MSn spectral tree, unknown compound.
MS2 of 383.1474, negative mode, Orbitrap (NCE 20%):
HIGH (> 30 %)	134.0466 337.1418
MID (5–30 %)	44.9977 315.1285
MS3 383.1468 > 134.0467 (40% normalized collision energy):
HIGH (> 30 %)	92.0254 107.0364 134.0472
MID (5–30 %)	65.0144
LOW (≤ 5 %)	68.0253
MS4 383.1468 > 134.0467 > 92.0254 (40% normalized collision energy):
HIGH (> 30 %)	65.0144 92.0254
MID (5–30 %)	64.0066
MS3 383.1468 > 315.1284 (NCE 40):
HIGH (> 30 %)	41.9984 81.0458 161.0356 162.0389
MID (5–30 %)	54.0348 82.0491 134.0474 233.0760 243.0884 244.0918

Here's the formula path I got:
C18H19N6O4- -(C13H15NO4)-> C5H4N5- -(CH2N2)-> C4H2N3-
Q: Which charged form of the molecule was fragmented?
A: [M+HCOO]-
Q: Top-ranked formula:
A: C17H18N6O2
Q: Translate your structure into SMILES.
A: c1ccc2c(c1)CC(NC(=O)CCn1cnc3c(N)ncnc31)CO2
Q: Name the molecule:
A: 3-(6-amino-9H-purin-9-yl)-N-(3,4-dihydro-2H-1-benzopyran-3-yl)propanamide
